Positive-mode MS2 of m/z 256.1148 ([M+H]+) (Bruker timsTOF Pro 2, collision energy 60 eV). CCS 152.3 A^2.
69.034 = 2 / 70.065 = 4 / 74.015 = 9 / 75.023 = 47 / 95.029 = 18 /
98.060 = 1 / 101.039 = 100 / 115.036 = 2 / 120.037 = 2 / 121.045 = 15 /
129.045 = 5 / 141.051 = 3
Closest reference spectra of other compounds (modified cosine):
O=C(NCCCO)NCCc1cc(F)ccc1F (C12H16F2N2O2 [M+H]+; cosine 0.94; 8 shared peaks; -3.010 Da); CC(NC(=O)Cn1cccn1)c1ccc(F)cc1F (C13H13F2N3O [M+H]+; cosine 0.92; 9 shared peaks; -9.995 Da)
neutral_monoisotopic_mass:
255.1071
Candidate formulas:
C13H15F2NO2 (+1.7 ppm), C16H14FNO (+6.2 ppm), C7H18ClN5O3 (-9.0 ppm); 15 CHNOPSFCl formulas within 10 ppm
Empirical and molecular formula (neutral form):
C13H15F2NO2
Formula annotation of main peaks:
101.039 C8H5+, 95.029 C6H4F+, 75.023 C6H3+
Notable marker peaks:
70.065 = pyrrolinium (proline/pyrrolidine immonium)
Enter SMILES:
C1(C(=O)O)CCN(C(C)c2cc(F)ccc2F)C1
